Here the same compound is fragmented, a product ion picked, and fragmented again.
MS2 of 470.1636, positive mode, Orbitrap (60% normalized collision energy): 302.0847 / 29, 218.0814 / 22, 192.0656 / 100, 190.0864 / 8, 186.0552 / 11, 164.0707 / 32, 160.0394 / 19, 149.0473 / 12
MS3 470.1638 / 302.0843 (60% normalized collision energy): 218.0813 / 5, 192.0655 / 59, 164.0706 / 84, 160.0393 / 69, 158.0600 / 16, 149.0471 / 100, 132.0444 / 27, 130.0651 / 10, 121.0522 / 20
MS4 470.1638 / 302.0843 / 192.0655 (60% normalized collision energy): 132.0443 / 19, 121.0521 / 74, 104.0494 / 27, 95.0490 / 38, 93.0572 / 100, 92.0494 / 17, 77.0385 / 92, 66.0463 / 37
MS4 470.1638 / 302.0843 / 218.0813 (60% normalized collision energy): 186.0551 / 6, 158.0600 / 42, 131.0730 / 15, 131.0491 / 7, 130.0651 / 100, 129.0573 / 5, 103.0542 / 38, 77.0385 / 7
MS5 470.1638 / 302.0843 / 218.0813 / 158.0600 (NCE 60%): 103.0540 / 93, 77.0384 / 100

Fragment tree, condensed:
C25H28NO6S+, minus C9H12O3 gives C16H16NO3S+, minus C6H6S gives C10H10NO3+
C25H28NO6S+, minus C9H12O3 gives C16H16NO3S+, minus C4H4S gives C12H12NO3+, minus C2H4O2 gives C10H8NO+
What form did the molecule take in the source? [M+H]+. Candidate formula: C25H27NO6S. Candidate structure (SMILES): c1cc(C2C(C(=O)OC)=C(C)NC3=C2C(=O)CC(c2cccs2)C3)c(OC)c(OC)c1OC.
